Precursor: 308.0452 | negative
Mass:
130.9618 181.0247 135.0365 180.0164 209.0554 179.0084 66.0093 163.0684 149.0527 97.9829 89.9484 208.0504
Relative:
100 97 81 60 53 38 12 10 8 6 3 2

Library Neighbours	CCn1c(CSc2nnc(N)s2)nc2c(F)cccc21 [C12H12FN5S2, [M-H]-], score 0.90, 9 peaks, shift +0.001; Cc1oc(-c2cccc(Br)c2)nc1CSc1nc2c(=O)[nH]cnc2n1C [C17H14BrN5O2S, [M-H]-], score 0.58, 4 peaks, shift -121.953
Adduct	[M-H]-
Candidate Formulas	C7H15F3N3O3PS (+0.3 ppm), C10H15NO8S (+2.1 ppm), C12H12FN5S2 (+2.1 ppm), C9H18Cl2FNO5 (-6.9 ppm); 69 CHNOPSFCl formulas within 10 ppm
Formula	C12H12FN5S2
Fragments	209.0554 C10H10FN2S-; 181.0247 C8H6FN2S-; 180.0164 C8H5FN2S-; 135.0365 C7H4FN2-; 130.9618 C2HN3S2-
Smiles	CCn1c(CSc2nnc(N)s2)nc2cc(F)ccc21
Instrument	Bruker timsTOF Pro 2
Collision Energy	40 eV
Ccs	165.1
